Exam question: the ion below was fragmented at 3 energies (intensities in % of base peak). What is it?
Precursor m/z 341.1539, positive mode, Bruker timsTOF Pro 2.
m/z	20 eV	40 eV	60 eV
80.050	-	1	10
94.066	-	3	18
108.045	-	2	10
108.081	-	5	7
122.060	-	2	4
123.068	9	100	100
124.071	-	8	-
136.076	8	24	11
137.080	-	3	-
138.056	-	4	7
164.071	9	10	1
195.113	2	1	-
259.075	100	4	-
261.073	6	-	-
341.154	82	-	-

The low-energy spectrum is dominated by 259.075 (C10H15N2O4S+), the high-energy spectrum by 123.068 (C7H9NO+).
- How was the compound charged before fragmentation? [M+H]+
- MS2 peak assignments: 259.075 C10H15N2O4S+; 136.076 C8H10NO+; 123.068 C7H9NO+; 94.066 C6H8N+
- So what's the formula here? C16H24N2O4S
- Structure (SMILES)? CN(C(=O)CS(=O)(=O)Cc1ccn(C)c(=O)c1)C1CCCCC1
